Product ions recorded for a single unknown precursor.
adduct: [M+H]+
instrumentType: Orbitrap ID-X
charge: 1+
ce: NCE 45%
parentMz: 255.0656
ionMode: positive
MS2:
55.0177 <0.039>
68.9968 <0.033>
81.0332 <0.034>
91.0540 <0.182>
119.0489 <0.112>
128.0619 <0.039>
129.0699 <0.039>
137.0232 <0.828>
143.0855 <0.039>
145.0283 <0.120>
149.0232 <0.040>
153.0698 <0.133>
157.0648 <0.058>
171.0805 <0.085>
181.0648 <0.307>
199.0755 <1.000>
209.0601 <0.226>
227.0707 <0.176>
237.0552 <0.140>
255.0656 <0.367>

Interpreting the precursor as [M+H]+ gives M = 255.0656 - 1.0073, i.e. 254.0583 Da.
There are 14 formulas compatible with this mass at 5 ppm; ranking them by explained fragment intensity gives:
C6H12FN4O4P +1.2 ppm, 100%
C15H10O4 +1.6 ppm, 100%
C7H12ClFN4O3 +0.5 ppm, 69%
C12H11FO5 -2.9 ppm, 60%
Equal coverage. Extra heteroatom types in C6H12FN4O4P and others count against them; C15H10O4 stands (+1.6 ppm, RDBE 11).
Main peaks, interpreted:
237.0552 C15H9O3+, loss of water (H2O)
227.0707 C14H11O3+, loss of carbon monoxide (CO)
209.0601 C14H9O2+, loss of CH2O2
199.0755 C13H11O2+, loss of C2O2
181.0648 C13H9O+, loss of C2H2O3
145.0283 C9H5O2+, loss of C6H6O2
137.0232 C7H5O3+, loss of C8H6O
119.0489 C8H7O+, loss of C7H4O3
91.0540 C7H7+, loss of C8H4O4; benzyl/tropylium
Assign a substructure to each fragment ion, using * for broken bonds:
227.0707 *C(=Cc1ccc(O)cc1)Oc1cc(O)ccc1*
137.0232 *Oc1cc(O)ccc1C(*)=O
119.0489 *C(*)=Cc1ccc(O)cc1
The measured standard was Hispidol (C15H10O4), SMILES O=C1C(=Cc2ccc(O)cc2)Oc2cc(O)ccc21.
Which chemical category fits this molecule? Phenylpropanoids and polyketides > Aurone flavonoids
